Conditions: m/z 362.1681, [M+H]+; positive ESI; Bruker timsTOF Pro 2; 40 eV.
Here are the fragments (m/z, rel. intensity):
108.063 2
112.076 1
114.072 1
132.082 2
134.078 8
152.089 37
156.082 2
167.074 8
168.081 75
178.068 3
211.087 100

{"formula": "C19H21F2N3O2", "smiles": "c1cccnc1-c1cccc(CNC(=O)N2CCOC(C)(C(F)F)C2)c1"}
